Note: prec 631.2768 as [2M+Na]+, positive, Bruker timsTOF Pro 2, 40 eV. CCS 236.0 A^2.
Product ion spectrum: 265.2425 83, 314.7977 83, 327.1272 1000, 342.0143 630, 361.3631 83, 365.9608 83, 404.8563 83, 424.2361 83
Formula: C16H20N2O4
